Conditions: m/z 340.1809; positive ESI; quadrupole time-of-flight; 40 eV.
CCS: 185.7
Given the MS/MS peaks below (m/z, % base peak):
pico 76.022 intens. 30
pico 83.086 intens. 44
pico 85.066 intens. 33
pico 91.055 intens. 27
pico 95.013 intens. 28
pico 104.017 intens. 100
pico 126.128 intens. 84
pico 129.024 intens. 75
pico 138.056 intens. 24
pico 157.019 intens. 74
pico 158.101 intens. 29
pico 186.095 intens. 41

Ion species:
[M+H]+
Enter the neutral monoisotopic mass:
339.1729
Key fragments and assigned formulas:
186.095 C9H16NOS+, 157.019 C4H5N4OS+, 129.024 C3H5N4S+, 126.128 C8H16N+, 104.017 C3H6NOS+, 85.066 C5H9O+, 83.086 C6H11+, 76.022 C2H6NS+
If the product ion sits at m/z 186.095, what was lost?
C6H10N4O
Provide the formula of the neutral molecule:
C15H25N5O2S
Hydrogen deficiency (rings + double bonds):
6
Compound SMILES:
CC(Sc1nnnn1C1CCOCC1)C(=O)NC1CCCCC1
Compound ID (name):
N-cyclohexyl-2-{[1-(oxan-4-yl)-1H-1,2,3,4-tetrazol-5-yl]sulfanyl}propanamide
